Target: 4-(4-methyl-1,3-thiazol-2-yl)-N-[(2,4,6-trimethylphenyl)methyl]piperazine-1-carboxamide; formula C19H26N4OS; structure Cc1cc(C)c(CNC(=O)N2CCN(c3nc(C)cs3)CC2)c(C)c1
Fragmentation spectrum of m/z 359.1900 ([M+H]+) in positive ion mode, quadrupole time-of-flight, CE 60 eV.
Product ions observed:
over 30%:
105.0704 [C8H9+]; 133.1020 [C10H13+]
5 to 30%:
91.0546 [C7H7+]; 115.0546 [C9H7+]; 117.0705 [C9H9+]; 118.0781 [C9H10+]; 131.0861 [C10H11+]; 141.0488 [C6H9N2S+]
Collision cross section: 180.1
